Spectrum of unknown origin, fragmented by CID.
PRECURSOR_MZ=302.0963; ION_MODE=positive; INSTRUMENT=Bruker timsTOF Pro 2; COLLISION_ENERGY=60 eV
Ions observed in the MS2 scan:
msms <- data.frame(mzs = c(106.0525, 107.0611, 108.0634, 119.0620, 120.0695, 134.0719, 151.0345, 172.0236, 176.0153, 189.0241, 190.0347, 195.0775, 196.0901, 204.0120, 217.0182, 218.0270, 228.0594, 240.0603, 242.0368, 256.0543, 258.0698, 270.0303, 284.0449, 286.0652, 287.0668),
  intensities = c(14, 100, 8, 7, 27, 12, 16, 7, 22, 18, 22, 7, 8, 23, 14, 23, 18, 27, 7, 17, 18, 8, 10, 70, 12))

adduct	[M+H]+
formula	C15H15N3O2S
smiles	COc1cc2nc(C=Cc3nccn3C)sc2cc1OC
name	5,6-dimethoxy-2-[2-(1-methyl-1H-imidazol-2-yl)ethenyl]-1,3-benzothiazole
